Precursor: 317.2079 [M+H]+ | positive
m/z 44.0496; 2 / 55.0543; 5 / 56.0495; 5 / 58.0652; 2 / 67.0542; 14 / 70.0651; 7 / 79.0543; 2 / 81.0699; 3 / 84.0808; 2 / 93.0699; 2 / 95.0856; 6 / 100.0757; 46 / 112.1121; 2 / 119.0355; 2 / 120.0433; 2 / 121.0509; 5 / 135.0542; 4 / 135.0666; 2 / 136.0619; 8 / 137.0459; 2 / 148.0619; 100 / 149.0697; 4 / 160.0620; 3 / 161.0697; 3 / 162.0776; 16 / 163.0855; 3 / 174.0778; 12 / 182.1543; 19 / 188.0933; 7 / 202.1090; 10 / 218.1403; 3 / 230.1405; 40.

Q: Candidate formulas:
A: C21H26F2 (+1.2 ppm), C16H24N6O (-1.7 ppm), C18H27F3O (-2.5 ppm); 8 CHNOPSFCl formulas within 5 ppm
Q: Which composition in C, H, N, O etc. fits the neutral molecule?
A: C16H24N6O
Q: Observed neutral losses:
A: C4H9NO (morpholine) to 230.1405
Q: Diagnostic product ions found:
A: 100.0757 = methylene-morpholinium
Q: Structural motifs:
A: tertiary amine; piperidine; morpholine; pyrazole; pyrimidine
Q: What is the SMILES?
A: c1nc(N2CCC(CCN3CCOCC3)CC2)c2cn[nH]c2n1
Q: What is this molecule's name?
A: 4-[2-(1-{1H-pyrazolo[3,4-d]pyrimidin-4-yl}piperidin-4-yl)ethyl]morpholine
Q: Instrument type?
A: Orbitrap ID-X
Q: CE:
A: NCE 60
